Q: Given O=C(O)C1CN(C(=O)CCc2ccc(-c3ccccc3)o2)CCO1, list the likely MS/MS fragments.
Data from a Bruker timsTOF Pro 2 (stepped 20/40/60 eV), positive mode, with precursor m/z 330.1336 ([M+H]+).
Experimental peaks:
```
• (77.0392) 4
• (86.0607) 16
• (105.0339) 9
• (127.0547) 8
• (128.0625) 24
• (129.0698) 13
• (132.0658) 45
• (157.0651) 100
• (171.0806) 7
• (199.0756) 3
• (284.1289) 2
• (330.1343) 13
```
